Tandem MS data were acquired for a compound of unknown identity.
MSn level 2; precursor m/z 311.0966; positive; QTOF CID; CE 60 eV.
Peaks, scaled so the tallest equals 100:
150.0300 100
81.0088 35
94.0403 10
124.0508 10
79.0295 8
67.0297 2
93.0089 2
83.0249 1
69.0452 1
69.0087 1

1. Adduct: [M+H]+
2. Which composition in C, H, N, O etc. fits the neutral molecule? C10H13F3N4O4
3. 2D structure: COC(=O)c1cc(NC(=O)NCC(O)C(F)(F)F)n(C)n1
